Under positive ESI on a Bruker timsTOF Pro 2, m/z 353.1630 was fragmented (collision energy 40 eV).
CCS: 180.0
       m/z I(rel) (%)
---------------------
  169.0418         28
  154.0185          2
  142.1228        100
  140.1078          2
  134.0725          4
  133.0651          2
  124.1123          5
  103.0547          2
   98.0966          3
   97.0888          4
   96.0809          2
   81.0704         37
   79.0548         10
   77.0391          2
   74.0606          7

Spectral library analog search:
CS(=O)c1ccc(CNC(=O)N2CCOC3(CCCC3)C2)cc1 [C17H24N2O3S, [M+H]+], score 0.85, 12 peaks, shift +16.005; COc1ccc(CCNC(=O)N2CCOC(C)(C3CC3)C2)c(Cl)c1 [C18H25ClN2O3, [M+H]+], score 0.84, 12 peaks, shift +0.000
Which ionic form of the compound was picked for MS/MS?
[M+H]+
What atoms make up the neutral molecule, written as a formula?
C18H25ClN2O3
Determine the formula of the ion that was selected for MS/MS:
C18H26ClN2O3+
Assigned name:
N-[2-(2-chloro-4-methoxyphenyl)ethyl]-6-oxa-9-azaspiro[4.5]decane-9-carboxamide
SMILES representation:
COc1ccc(CCNC(=O)N2CCOC3(CCCC3)C2)c(Cl)c1
